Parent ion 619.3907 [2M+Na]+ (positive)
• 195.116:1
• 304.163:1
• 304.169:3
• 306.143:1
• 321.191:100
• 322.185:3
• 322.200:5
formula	C14H26N4O3
instrument	Bruker timsTOF Pro 2
collision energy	stepped 20/40/60 eV
ccs	258.8
